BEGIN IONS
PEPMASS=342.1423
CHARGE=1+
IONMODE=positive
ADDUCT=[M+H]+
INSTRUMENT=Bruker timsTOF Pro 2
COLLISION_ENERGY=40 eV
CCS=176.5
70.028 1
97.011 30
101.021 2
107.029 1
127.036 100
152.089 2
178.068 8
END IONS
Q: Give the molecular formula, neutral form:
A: C19H17F2N3O
Q: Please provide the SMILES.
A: N#Cc1ccc(C(=O)N(Cc2cc(F)ccc2F)C2CCCC2)nc1
